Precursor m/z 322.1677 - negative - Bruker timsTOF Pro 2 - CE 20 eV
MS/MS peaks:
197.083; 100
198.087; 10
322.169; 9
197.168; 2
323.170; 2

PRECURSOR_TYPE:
[M-H]-
exact_mass_neutral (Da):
323.1746
Formula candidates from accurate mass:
C10H23ClFN9 (+0.2 ppm), C18H21N5O (+1.1 ppm), C10H22F5N5O (+1.6 ppm), C10H25N7O3S (+3.1 ppm), C17H26ClN3O (-4.5 ppm); 22 CHNOPSFCl formulas within 10 ppm
Chemical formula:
C18H21N5O
Major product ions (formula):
197.083 C11H9N4-
Chemical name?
3-{[4-(3-cyanophenyl)-1H-imidazol-2-yl]methyl}-1-cyclohexylurea
In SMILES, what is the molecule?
N#Cc1cccc(-c2c[nH]c(CNC(=O)NC3CCCCC3)n2)c1
